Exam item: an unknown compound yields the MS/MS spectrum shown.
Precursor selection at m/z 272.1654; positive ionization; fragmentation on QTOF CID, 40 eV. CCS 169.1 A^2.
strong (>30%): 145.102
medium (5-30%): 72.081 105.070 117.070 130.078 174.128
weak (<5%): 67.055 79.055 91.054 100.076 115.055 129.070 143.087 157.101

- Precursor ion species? [M+H-NH3]+
- Molecular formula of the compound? C17H24N2O2
- Exam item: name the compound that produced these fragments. 2,2-dimethyl-3-[2-(5,6,7,8-tetrahydronaphthalen-2-yl)acetamido]propanamide
- Deduced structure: CC(C)(CNC(=O)Cc1ccc2c(c1)CCCC2)C(N)=O
